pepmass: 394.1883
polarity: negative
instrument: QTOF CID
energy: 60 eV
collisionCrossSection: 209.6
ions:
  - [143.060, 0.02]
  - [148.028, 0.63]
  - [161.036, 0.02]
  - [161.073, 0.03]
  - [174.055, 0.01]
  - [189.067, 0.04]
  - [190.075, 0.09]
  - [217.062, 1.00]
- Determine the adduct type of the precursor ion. [M-H]-
- Neutral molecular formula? C21H25N5O3
- Which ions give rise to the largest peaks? 217.062 C11H9N2O3-; 189.067 C10H9N2O2-
- Resolved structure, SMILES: COc1ccc(NC(=O)C2CCN(c3ncccn3)CC2)cc1N1CCCC1=O
